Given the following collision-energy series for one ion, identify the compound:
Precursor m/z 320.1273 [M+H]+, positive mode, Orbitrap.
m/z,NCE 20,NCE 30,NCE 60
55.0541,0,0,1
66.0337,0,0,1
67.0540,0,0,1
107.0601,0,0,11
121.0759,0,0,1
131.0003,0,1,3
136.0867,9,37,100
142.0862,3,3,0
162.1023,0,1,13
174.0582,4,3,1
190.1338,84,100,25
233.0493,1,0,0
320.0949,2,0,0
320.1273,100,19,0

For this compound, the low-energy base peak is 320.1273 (C15H19ClN5O+) and the high-energy base peak is 136.0867 (C7H10N3+).
Fragment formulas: 190.1338 C11H16N3+, 162.1023 C9H12N3+, 136.0867 C7H10N3+, 107.0601 C6H7N2+. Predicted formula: C15H18ClN5O. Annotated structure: C1(Oc2ncc(Cl)cn2)CCN(c2cc(C)nc(C)n2)CC1.
